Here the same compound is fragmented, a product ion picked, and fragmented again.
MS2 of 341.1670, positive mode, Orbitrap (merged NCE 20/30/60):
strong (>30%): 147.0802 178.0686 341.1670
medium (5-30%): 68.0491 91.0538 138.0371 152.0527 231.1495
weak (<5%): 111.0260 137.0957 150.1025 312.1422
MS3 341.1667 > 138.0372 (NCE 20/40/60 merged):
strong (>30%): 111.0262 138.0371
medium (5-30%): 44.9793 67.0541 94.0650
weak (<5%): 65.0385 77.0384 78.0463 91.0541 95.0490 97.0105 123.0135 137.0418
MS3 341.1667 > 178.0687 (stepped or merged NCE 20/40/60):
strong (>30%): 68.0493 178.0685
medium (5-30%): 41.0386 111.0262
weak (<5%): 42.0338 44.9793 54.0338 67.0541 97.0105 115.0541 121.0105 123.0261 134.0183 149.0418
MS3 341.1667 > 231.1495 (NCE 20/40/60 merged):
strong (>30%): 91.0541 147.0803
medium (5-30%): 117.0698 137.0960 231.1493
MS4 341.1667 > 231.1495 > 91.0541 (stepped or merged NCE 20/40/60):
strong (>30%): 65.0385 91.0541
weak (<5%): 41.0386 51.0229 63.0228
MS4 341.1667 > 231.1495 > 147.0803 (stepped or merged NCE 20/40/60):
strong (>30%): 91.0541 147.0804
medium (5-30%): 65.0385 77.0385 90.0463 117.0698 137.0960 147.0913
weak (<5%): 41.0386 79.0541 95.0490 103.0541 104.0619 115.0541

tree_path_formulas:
C20H25N2OS+ -(C13H17NO)-> C7H8NS+
C20H25N2OS+ -(C10H13NO)-> C10H12NS+
C20H25N2OS+ -(C6H6S)-> C14H19N2O+ -(C7H12N2O)-> C7H7+
C20H25N2OS+ -(C6H6S)-> C14H19N2O+ -(C4H8N2)-> C10H11O+
Which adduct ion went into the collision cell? [M+H]+
Formula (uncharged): C20H24N2OS
Canonical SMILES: CCCc1ccc(C(=O)N2CC(N3CCc4sccc4C3)C2)cc1
